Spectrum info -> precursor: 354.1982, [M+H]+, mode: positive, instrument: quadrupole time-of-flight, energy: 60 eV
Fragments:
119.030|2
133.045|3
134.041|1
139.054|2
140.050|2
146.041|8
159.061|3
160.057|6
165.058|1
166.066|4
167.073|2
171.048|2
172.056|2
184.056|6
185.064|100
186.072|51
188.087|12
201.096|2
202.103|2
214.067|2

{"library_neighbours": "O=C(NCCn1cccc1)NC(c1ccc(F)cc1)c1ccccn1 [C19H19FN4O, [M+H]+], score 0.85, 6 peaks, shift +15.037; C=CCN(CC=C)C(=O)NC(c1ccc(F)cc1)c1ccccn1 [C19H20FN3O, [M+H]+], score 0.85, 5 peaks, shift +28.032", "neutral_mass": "353.1903", "formula": "C21H24FN3O", "fragments": "188.087 C12H11FN+, 186.072 C12H9FN+, 185.064 C12H8FN+, 184.056 C12H7FN+, 166.066 C12H8N+, 160.057 C10H7FN+, 146.041 C9H5FN+", "groups": "amide, tertiary amine, benzene ring, pyridine, piperazine, aryl fluoride", "smiles": "O=C(c1cc(C2CC2)nc2ccc(F)cc12)N1CCN(CC2CC2)CC1"}
